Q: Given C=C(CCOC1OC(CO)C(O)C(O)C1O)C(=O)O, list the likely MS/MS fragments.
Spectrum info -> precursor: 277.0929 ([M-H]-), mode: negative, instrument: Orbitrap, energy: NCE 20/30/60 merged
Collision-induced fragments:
41.003 : 31, 44.998 : 68, 55.019 : 33, 57.034 : 28, 59.013 : 999, 71.014 : 394, 85.029 : 60, 89.024 : 459, 95.014 : 29, 97.029 : 144, 101.024 : 321, 113.024 : 164, 119.035 : 248, 143.035 : 31, 161.045 : 20, 179.055 : 24, 277.091 : 145
